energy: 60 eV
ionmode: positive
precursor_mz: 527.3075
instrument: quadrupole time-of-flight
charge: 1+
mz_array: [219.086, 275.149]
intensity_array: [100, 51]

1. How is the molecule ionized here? [2M+Na]+
2. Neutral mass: 252.1586
3. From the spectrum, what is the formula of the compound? C12H20N4O2
4. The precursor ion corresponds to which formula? C24H40N8NaO4+
5. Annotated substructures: amide, methoxy, pyrrolidine
6. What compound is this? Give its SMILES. COC1CCN(C(=O)c2cn(C(C)(C)C)nn2)C1
